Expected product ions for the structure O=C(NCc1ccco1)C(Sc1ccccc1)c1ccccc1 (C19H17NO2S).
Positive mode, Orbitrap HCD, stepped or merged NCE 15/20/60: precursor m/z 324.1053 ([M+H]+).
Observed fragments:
>30%: m/z 157.0647 / 81.0333
5-30%: m/z 256.0794 / 228.0843 / 214.0864 / 199.0576 / 186.0913 / 185.0597 / 129.0698 / 128.0620 / 91.0541 / 53.0385
